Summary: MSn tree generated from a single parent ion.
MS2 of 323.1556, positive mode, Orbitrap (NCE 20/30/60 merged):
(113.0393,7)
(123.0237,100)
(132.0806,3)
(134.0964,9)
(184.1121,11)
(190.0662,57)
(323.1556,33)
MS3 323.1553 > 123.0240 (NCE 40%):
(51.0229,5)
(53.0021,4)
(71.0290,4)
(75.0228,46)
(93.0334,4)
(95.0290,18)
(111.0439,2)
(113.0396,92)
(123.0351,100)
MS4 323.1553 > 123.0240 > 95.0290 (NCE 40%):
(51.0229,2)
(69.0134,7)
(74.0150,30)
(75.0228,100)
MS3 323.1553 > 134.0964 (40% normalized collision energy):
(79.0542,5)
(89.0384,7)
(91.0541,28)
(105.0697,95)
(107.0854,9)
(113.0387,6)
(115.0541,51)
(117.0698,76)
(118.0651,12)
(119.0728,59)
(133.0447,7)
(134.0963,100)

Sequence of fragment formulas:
C20H20FN2O+ -(C13H16N2)-> C7H4FO+ -(CO)-> C6H4F+
C20H20FN2O+ -(C11H8FNO)-> C9H12N+
1. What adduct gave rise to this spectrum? [M+H]+
2. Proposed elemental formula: C20H19FN2O
3. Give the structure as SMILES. O=C(NCC#CCN1CCc2ccccc2C1)c1cccc(F)c1
